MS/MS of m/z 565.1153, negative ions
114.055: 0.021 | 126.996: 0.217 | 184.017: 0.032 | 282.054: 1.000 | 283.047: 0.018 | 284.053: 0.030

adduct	[2M-H]-
neutral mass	283.0611
formula	C13H14ClNO4
rdbe	7
smiles	O=C(O)C1CCN(C(=O)COc2ccccc2Cl)C1
instrument	Bruker timsTOF Pro 2
collision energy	stepped 20/40/60 eV
ccs	223.7
